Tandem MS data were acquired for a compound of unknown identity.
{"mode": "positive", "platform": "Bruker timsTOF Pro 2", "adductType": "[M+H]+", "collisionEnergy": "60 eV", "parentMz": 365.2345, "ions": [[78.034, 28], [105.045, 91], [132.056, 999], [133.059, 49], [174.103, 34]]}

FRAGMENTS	174.103 C10H12N3+; 132.056 C7H6N3+
FORMULA	C22H28N4O
RDBE	11
GROUPS	tertiary amine; benzene ring; pyridine; piperidine; pyrazole
SMILES	Cc1ccc(OC2CCN(Cc3cnc4c(cnn4C(C)C)c3)CC2)cc1
